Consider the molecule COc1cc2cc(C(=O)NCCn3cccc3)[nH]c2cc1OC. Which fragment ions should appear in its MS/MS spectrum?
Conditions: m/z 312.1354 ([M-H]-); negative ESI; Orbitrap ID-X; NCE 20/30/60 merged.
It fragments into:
big peaks (> 30 %):
146.024 / 297.112 / 312.135 / 118.029 / 282.088
mid-size peaks (5–30 %):
254.092 / 160.040 / 66.034
